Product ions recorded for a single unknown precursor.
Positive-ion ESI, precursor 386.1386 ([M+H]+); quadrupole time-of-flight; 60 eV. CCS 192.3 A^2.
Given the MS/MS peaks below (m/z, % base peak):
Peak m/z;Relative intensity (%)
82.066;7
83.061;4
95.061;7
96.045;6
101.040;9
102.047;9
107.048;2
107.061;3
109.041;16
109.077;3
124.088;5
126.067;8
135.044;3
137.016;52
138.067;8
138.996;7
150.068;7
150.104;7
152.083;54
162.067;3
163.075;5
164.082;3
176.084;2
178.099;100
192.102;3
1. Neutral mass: 385.1306
2. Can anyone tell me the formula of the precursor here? C19H21ClN5O2+
3. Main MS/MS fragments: 164.082 C8H10N3O+, 126.067 C5H8N3O+, 124.088 C6H10N3+, 109.041 C5H5N2O+, 107.061 C6H7N2+, 95.061 C5H7N2+, 83.061 C4H7N2+, 82.066 C5H8N+
4. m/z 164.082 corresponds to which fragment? C8H10N3O+
5. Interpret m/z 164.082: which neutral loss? C11H11ClN2O
6. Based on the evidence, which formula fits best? C19H20ClN5O2
7. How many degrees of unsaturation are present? 12
8. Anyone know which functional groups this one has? methoxy; tertiary amine; aniline nitrogen; benzene ring; piperazine; pyrimidine; aryl chloride
9. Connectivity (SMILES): COc1ccnc(N2CCN(Cc3ncc(-c4ccccc4Cl)o3)CC2)n1
